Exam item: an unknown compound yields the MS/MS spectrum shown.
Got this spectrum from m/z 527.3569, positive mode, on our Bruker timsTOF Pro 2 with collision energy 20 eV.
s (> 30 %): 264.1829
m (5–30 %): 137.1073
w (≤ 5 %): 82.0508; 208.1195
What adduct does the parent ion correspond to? [2M+H]+. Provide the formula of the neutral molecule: C13H21N5O. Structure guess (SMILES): CCCc1nnc(NCc2cnn(C(C)(C)C)c2)o1. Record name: N-[(1-tert-butyl-1H-pyrazol-4-yl)methyl]-5-propyl-1,3,4-oxadiazol-2-amine.
